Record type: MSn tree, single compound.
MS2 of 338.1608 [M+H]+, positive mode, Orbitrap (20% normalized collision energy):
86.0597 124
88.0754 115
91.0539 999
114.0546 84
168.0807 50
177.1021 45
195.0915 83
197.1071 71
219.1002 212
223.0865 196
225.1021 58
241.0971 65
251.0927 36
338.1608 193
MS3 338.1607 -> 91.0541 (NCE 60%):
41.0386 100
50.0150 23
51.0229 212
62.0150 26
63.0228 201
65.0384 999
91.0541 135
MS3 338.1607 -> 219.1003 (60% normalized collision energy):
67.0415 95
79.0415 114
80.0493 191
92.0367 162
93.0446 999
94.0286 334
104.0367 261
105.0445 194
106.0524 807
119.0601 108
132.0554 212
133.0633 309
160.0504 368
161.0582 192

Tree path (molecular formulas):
C18H20N5O2+ -(C11H13N5O2)-> C7H7+
Q: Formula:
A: C18H19N5O2
Q: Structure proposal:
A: O=C(c1nnn(Cc2ccccc2)c1-n1cccc1)N1CCOCC1
